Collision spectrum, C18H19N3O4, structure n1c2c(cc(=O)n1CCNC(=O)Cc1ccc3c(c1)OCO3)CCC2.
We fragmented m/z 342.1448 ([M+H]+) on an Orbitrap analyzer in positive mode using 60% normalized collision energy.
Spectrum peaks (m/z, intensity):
44.0495(2%) [C2H6N+];
135.0441(77%) [C8H7O2+];
137.0710(4%) [C7H9N2O+];
163.0867(100%) [C9H11N2O+];
206.0815(20%) [C11H12NO3+]
